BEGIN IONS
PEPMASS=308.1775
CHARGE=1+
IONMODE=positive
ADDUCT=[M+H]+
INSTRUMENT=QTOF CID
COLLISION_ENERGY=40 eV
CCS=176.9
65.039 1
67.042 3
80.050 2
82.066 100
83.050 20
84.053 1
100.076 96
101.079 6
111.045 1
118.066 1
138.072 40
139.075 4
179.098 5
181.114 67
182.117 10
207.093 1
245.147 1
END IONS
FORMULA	C16H22FN3O2
NAME	3-amino-3-[4-(2-fluorophenyl)piperazine-1-carbonyl]cyclopentan-1-ol
SMILES	NC1(C(=O)N2CCN(c3ccccc3F)CC2)CCC(O)C1
